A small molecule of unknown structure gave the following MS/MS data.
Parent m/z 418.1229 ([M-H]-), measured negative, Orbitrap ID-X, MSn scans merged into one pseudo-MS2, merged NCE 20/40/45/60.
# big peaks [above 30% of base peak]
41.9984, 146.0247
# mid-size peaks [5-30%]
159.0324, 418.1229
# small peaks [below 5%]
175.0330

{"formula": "C23H21N3O3S", "smiles": "CC(C)CC(C(=O)Nc1nc(-c2ccccc2)cs1)N1C(=O)c2ccccc2C1=O"}
